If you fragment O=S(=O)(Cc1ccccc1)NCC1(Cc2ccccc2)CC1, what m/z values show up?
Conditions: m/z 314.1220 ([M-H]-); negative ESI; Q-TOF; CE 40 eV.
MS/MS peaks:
63.962 [1000]; 78.974 [72]; 91.982 [94]
